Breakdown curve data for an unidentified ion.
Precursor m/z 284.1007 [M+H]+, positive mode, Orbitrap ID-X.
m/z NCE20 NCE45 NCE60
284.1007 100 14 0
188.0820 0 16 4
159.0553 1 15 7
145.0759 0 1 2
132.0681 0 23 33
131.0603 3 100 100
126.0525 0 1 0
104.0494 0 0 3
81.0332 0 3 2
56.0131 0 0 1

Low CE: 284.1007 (C13H13F3N3O+) most intense. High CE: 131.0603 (C8H7N2+) most intense.
FORMULA	C13H12F3N3O
SMILES	O=C(Cc1c[nH]c2ncccc12)N1CC(C(F)(F)F)C1
